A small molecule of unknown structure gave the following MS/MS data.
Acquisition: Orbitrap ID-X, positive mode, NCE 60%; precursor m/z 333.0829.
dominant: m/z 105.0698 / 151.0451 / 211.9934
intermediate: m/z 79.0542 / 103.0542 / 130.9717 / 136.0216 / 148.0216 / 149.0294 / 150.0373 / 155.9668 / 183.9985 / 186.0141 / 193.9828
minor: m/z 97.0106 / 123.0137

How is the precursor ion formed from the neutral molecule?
[M+H]+
Top-ranked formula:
C17H17ClN2OS
Which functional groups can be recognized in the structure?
amide, benzene ring, thiophene, aryl chloride
Structural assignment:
CCn1c(C(=O)NCCc2ccccc2)cc2sc(Cl)cc21
